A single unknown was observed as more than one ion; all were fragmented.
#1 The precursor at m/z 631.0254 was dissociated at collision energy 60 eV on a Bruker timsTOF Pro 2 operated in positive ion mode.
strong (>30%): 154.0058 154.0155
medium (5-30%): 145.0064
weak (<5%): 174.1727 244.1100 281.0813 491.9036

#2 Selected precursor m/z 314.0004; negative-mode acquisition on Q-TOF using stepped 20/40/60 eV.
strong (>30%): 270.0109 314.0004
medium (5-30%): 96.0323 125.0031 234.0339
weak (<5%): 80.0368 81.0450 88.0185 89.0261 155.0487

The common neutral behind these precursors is 315.0091 from 631.0254 as [2M+H]+; 315.0077 from 314.0004 as [M-H]-.
FORMULA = C11H10ClN3O4S
FRAGMENTS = from the [M-H]- precursor, 270.0109 C10H9ClN3O2S-; 234.0339 C10H8N3O2S-; 88.0185 C6H2N-
SMILES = Cn1cnc(S(=O)(=O)Nc2ccc(C(=O)O)c(Cl)c2)c1
